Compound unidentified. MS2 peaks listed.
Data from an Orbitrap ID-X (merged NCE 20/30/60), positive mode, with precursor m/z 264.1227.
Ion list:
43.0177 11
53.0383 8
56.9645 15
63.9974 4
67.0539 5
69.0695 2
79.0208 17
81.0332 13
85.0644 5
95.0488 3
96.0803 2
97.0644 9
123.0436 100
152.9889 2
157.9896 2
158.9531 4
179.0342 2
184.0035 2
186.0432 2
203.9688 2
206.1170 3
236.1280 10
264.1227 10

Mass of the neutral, [M+H-H2O]+ basis: 264.1227 + 17.0033 = 281.1260 Da
How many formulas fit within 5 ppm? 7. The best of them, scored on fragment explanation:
C12H21F2NO2S -0.4 ppm, 41%
C14H19NO5 -1.2 ppm, 77%
C9H20ClN5O3 +1.9 ppm, 32%
C8H20N5O4P +2.5 ppm, 77%
C15H20FNOS +3.6 ppm, 8%
Equal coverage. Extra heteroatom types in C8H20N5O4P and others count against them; C14H19NO5 stands (-1.2 ppm, RDBE 6).
Assigned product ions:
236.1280 C13H18NO3+, loss of carbon monoxide (CO)
123.0436 C7H7O2+, loss of C7H11NO2
97.0644 C6H9O+, loss of C8H9NO3
81.0332 C5H5O+, loss of C9H13NO3
67.0539 C5H7+, loss of C9H11NO4
53.0383 C4H5+, loss of C10H13NO4
43.0177 C2H3O+, loss of C12H15NO3
The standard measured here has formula C14H19NO5 and structure Cc1cc(C(=O)NCC2(C(=O)O)CCOCC2)c(C)o1.
